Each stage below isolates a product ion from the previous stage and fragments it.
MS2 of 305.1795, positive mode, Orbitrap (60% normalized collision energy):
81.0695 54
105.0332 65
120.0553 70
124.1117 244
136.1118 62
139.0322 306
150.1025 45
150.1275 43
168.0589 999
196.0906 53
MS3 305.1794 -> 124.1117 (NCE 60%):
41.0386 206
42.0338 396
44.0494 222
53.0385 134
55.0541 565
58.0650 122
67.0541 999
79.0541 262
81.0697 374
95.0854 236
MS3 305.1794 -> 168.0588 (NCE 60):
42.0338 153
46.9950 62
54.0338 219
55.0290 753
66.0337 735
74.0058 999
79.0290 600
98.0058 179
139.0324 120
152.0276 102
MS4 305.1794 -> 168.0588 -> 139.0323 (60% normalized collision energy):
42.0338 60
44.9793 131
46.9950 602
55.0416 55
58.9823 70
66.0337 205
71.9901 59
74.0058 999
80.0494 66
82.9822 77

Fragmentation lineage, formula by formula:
C16H25N4S+ -(C8H11N3S)-> C8H14N+
C16H25N4S+ -(C9H15N)-> C7H10N3S+ -(CH3N)-> C6H7N2S+
1. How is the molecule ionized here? [M+H]+
2. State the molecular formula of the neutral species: C16H24N4S
3. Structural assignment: CSc1nc(C)cc(N2CC(N3CC4CCCC4C3)C2)n1
4. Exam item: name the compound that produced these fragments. 4-methyl-2-(methylsulfanyl)-6-(3-{octahydrocyclopenta[c]pyrrol-2-yl}azetidin-1-yl)pyrimidine
